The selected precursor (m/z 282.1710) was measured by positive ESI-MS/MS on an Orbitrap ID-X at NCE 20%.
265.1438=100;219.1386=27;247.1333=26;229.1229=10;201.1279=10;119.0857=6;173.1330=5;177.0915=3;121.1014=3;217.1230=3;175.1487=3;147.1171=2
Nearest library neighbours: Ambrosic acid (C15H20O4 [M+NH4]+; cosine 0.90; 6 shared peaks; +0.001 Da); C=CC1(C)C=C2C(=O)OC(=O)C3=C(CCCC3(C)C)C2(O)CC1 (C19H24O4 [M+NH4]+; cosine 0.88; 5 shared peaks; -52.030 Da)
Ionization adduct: [M+NH4]+
Neutral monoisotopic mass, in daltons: 264.1362
Formula: C15H20O4
Compound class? Lipids and lipid-like molecules > Prenol lipids > Terpene lactones
Report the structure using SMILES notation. C=C1C(=O)OCC1CC=C(C)CC1CC(C)C(=O)O1
Which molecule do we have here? (4R)-3-methylidene-4-[(E)-3-methyl-4-(4-methyl-5-oxooxolan-2-yl)but-2-enyl]oxolan-2-one
Organisms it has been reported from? Anthemis pseudocotula, Anthemis indurata, Anthemis cotula and others
